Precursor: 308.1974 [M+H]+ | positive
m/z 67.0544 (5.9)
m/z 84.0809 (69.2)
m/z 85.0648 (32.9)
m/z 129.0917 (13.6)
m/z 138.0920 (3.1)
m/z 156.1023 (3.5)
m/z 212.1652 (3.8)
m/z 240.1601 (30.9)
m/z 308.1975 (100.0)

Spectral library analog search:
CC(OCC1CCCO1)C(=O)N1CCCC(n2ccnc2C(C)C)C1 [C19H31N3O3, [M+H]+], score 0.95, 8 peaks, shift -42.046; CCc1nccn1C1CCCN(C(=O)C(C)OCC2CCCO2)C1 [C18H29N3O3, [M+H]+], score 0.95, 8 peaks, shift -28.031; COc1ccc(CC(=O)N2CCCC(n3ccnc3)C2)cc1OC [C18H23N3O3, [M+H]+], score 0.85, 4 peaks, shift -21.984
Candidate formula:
C16H25N3O3
Major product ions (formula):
240.1601 C13H22NO3+; 85.0648 C5H9O+; 84.0809 C5H10N+
What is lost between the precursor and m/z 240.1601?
C3H4N2
Give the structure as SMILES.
CC(OCC1CCCO1)C(=O)N1CCCC(n2ccnc2)C1
Any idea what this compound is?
1-[3-(1H-imidazol-1-yl)piperidin-1-yl]-2-[(oxolan-2-yl)methoxy]propan-1-one
Instrument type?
Bruker timsTOF Pro 2
Which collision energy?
stepped 20/40/60 eV
Collision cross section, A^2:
167.5
